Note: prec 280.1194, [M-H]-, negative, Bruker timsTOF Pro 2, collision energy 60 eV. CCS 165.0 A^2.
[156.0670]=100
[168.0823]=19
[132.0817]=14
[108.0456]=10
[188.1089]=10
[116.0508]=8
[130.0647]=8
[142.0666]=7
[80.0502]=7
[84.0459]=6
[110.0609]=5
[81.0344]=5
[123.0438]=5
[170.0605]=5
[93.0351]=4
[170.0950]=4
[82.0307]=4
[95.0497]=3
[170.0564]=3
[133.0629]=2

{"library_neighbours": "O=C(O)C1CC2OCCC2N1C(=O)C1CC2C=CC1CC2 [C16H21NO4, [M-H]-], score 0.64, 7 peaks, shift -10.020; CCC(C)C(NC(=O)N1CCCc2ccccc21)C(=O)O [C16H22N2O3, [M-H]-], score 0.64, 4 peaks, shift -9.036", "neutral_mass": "281.1263", "formula": "C14H19NO5", "precursor_ion": "C14H18NO5-", "fragments": "188.1089 C12H14NO-, 168.0823 C12H10N-, 156.0670 C7H10NO3-, 142.0666 C10H8N-, 132.0817 C9H10N-, 130.0647 C9H8N-, 116.0508 C8H6N-, 108.0456 C6H6NO-", "groups": "carboxylic acid; amide; pyrrolidine", "smiles": "O=C(O)C1CC2OCCC2N1C(=O)C1CC2CCC1O2"}
